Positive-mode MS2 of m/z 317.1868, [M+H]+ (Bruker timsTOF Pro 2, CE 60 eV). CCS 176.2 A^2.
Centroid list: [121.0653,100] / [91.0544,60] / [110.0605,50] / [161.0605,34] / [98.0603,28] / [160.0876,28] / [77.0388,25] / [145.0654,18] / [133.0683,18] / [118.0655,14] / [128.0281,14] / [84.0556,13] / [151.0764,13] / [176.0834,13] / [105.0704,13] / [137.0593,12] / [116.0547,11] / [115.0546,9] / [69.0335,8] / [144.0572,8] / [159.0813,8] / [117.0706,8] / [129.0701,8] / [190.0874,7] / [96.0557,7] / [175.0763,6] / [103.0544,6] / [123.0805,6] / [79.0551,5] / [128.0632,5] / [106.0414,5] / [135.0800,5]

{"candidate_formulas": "C13H27F3N2OS (-0.3 ppm), C18H24N2O3 (+2.6 ppm), C15H25F5O (-9.6 ppm); 24 CHNOPSFCl formulas within 10 ppm", "formula": "C18H24N2O3", "fragments": "161.0605 C10H9O2+; 160.0876 C11H12O+; 145.0654 C10H9O+; 121.0653 C8H9O+; 110.0605 C6H8NO+; 98.0603 C5H8NO+; 91.0544 C7H7+; 77.0388 C6H5+", "smiles": "COc1ccc(OC)c(C2CCCN2Cc2nc(C)c(C)o2)c1", "name": "2-{[2-(2,5-dimethoxyphenyl)pyrrolidin-1-yl]methyl}-4,5-dimethyl-1,3-oxazole"}
